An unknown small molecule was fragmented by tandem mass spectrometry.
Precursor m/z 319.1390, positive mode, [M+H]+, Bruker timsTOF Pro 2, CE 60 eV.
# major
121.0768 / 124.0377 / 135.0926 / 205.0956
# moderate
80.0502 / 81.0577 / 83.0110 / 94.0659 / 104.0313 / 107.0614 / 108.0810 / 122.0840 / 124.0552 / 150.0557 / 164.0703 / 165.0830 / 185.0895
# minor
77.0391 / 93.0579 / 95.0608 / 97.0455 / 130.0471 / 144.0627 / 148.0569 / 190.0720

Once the [M+H]+ adduct is accounted for, M = 319.1390 - 1.0073 = 318.1317 Da.
formula_candidates=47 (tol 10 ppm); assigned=C13H17F3N4O2; error=+4.3 ppm; rdbe=6
Fragment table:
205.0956 C9H12F3N2+, loss of C4H6N2O2
190.0720 C8H9F3N2+, loss of C5H9N2O2
122.0840 C7H10N2+, loss of C6H8F3N2O2
108.0810 C7H10N+, loss of C6H8F3N3O2
83.0110 C2H2F3+, loss of C11H16N4O2
Final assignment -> 5-{1-[3,5-dimethyl-1-(2,2,2-trifluoroethyl)-1H-pyrazol-4-yl]ethyl}-3-(methoxymethyl)-1,2,4-oxadiazole, C13H17F3N4O2, COCc1noc(C(C)c2c(C)nn(CC(F)(F)F)c2C)n1
